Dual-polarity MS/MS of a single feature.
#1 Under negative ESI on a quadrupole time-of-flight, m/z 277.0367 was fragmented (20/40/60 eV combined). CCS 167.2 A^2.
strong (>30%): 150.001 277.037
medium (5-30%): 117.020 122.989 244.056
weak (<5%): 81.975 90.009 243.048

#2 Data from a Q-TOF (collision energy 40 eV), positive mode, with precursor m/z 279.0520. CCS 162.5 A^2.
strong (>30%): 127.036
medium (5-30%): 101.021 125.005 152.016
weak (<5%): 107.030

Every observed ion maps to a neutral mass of 278.0440 from 277.0367 as [M-H]-, 278.0447 from 279.0520 as [M+H]+.
{"formula": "C12H8F2N4S", "fragments": "from the [M-H]- precursor, 150.001 C5H2N4S-, 117.020 C5HN4-", "smiles": "Fc1cc(F)cc(CSc2ncnc3[nH]cnc23)c1"}
